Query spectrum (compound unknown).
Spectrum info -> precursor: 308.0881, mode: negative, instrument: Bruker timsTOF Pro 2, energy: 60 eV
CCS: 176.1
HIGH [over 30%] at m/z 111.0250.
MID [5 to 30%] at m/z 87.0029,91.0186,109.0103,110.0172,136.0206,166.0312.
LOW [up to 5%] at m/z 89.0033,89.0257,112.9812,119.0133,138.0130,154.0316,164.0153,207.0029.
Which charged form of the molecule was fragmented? [M-H]-
Precursor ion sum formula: C14H15FN3O2S-
What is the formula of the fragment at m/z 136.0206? C7H3FNO-
Deduce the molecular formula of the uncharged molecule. C14H16FN3O2S
Double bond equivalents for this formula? 8
In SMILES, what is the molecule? CC(C)(C)c1nnc(CNC(=O)c2cc(F)ccc2O)s1
